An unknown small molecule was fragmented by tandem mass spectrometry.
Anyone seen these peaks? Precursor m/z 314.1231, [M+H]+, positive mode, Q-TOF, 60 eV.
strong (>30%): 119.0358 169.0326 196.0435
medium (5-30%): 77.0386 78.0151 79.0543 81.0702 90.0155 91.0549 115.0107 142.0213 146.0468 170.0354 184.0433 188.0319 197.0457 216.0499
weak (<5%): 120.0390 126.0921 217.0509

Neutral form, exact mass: 313.1150
What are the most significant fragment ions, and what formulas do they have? 216.0499 C7H5F3N5+; 184.0433 C6H4F2N5+; 119.0358 C5H3N4+; 79.0543 C6H7+; 77.0386 C6H5+
Interpret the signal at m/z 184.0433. C6H4F2N5+
Which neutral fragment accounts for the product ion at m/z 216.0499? C6H10O
Neutral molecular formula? C13H14F3N5O
Q: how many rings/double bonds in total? 8
What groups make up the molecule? aniline nitrogen; pyrrolidine; imidazole; pyrimidine; trifluoromethyl
Proposed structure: FC(F)(F)c1nc(N2CCC3(CCOC3)C2)c2nc[nH]c2n1
